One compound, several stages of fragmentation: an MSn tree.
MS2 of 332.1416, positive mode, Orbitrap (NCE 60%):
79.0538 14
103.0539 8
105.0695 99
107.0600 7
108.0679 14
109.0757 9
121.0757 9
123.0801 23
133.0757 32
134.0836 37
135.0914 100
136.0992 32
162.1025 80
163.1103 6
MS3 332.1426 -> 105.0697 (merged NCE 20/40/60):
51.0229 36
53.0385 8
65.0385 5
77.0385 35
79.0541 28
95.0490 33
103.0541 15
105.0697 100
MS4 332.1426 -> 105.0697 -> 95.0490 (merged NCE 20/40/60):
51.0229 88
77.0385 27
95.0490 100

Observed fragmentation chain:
C17H22N3O2S+ -(C9H13N3O2S)-> C8H9+
Question: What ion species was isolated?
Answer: [M+H]+
Question: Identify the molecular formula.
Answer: C17H21N3O2S
Question: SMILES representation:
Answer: Cc1ccc(C)c(S(=O)(=O)N2CCn3nc4c(c3C2)CCC4)c1
